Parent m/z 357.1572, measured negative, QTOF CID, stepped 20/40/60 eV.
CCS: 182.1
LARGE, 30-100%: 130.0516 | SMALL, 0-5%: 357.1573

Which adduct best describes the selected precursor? [M-H]-. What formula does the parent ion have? C18H21N4O4-. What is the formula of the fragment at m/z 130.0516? C5H8NO3-. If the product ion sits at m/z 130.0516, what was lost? C13H13N3O. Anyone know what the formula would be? C18H22N4O4. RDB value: 10. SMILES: O=C(O)C1CN(C(=O)NCc2nccn2CCc2ccccc2)CCO1.
